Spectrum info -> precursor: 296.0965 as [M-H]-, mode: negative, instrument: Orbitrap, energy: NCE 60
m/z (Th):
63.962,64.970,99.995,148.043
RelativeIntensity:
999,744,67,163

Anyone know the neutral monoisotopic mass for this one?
297.1035
Which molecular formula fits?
C14H19NO4S
What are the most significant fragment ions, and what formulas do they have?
148.043 C5H10NO2S-, 64.970 HO2S-, 63.962 O2S-
Structure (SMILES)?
C=CCC(C)NS(=O)(=O)c1cc(C(=O)O)cc(C)c1C
